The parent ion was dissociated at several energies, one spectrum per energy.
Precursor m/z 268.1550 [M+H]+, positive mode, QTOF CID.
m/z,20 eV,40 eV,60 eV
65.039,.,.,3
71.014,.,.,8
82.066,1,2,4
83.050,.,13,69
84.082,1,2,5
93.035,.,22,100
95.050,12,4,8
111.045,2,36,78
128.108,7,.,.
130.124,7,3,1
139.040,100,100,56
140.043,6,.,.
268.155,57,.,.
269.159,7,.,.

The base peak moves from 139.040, C7H7O3+, at the lowest energy to 93.035, C6H5O+, at the highest.
fragments	139.040 C7H7O3+; 111.045 C6H7O2+; 95.050 C6H7O+; 93.035 C6H5O+; 83.050 C5H7O+
formula	C14H21NO4
smiles	CCOCC1CCN(Cc2cc(C)c(C(=O)O)o2)C1
name	5-{[3-(ethoxymethyl)pyrrolidin-1-yl]methyl}-3-methylfuran-2-carboxylic acid
